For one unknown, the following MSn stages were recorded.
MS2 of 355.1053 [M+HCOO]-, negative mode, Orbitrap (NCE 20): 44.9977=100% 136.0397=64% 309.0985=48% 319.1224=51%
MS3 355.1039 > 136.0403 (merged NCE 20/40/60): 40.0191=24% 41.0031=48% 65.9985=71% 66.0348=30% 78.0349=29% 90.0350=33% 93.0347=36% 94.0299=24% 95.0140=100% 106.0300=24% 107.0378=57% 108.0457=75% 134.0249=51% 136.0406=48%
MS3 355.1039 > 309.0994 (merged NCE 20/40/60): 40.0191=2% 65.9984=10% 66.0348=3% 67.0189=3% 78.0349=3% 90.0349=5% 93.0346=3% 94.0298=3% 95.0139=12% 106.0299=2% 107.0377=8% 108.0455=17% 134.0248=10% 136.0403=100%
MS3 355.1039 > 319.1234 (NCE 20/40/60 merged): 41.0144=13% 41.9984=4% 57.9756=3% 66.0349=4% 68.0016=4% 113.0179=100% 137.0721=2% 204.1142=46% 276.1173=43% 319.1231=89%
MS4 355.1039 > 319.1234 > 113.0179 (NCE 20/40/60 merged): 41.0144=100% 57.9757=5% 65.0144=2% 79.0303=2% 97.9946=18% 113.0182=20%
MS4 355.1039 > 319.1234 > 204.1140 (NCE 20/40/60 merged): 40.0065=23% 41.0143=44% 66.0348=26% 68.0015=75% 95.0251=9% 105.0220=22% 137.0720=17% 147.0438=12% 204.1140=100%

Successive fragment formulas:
C17H15N4O5- -(C10H9N3O3)-> C7H6NO2-
C17H15N4O5- -(CH2O2)-> C16H13N4O3-
{"formula": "C16H14N4O3", "smiles": "O=C(NCc1cnn2ccccc12)Nc1ccc2c(c1)OCO2"}
